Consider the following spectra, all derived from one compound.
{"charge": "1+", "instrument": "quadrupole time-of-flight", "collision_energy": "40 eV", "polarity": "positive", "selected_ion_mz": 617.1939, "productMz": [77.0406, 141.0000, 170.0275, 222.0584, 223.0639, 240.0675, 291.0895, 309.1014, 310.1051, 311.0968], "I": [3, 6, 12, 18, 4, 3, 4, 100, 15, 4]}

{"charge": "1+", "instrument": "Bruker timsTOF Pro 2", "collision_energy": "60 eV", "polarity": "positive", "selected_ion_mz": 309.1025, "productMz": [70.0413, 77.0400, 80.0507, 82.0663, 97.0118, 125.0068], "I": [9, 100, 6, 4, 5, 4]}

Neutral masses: 308.0933 from 617.1939 as [2M+H]+; 308.0952 from 309.1025 as [M+H]+.
Formula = C13H16N4O3S
Fragments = from the [2M+H]+ precursor, 309.1014 C13H17N4O3S+, 222.0584 C11H12NO2S+, 141.0000 C6H5O2S+
Smiles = O=S(=O)(c1ccccc1)N1CCC(O)(Cn2ccnn2)C1
Name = 1-(benzenesulfonyl)-3-[(1H-1,2,3-triazol-1-yl)methyl]pyrrolidin-3-ol
